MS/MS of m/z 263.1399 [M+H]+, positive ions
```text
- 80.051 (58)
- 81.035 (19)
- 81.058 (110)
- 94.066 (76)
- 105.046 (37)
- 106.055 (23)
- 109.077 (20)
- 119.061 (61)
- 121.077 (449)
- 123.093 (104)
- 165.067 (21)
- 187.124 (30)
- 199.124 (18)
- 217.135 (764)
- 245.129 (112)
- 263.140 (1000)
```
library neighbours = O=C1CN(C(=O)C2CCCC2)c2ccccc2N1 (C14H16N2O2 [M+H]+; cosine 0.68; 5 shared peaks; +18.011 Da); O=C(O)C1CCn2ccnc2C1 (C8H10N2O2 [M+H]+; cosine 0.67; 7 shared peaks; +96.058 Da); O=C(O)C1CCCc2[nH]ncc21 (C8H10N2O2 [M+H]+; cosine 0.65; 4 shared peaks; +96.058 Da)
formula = C14H18N2O3
smiles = O=C(O)c1cccc(N2CCCC3(CCOC3)C2)n1
instrument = Bruker timsTOF Pro 2
collision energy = 20/40/60 eV combined
ccs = 156.2
